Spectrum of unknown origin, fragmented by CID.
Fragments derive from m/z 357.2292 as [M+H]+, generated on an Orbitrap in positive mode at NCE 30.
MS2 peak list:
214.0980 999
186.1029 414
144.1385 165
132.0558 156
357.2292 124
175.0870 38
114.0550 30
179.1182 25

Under [M+H]+, neutral M equals 357.2292 - 1.0073 = 356.2219 Da.
For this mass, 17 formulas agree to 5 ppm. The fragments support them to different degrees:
C17H29FN4O3 -1.3 ppm, 12%
C11H30FN8O2P +1.6 ppm, 67%
C20H28N4O2 +2.0 ppm, 100%
C10H26F2N10O2 +3.1 ppm, 88%
C15H29ClN8 +4.4 ppm, 57%
Top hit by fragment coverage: C20H28N4O2 [+2.0 ppm, RDBE 9]
Fragment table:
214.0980 C12H12N3O+, loss of C8H17NO
186.1029 C11H12N3+, loss of C9H17NO2
144.1385 C8H18NO+, loss of C12H11N3O
132.0558 C7H6N3+, loss of C13H23NO2
Interpreted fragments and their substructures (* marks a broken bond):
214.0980 *C(=O)C1CCN(c2ccc(C#N)cn2)CC1
186.1029 *C1CCN(c2ccc(C#N)cn2)CC1
144.1385 *N1CCCOC(C(C)C)C1
The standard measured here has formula C20H28N4O2 and structure CC(C)C1CN(C(=O)C2CCN(c3ccc(C#N)cn3)CC2)CCCO1.
